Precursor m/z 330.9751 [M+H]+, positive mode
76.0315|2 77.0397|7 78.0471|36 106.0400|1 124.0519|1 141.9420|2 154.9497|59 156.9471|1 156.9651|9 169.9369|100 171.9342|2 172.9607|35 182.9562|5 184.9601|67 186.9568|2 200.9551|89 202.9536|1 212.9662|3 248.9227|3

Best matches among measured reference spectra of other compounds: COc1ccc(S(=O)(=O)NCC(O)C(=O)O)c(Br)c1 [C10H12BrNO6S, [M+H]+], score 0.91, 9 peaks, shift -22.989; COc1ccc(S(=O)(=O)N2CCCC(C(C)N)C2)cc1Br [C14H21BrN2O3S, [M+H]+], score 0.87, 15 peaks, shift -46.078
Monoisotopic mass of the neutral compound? 329.9674
Write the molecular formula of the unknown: C11H11BrN2O3S
Give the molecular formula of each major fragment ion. 248.9227 C7H6BrO3S+; 184.9601 C7H6BrO+; 172.9607 C6H6BrO+; 169.9369 C6H3BrO+; 156.9651 C6H6Br+; 154.9497 C6H4Br+; 78.0471 C6H6+; 77.0397 C6H5+
Are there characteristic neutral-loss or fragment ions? 77.0397 = phenyl
What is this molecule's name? 1-(4-bromo-2-methoxybenzenesulfonyl)-3-methyl-1H-pyrazole
Report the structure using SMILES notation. COc1cc(Br)ccc1S(=O)(=O)n1ccc(C)n1
Instrument: Bruker timsTOF Pro 2
CE: 40 eV
CCS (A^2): 157.0
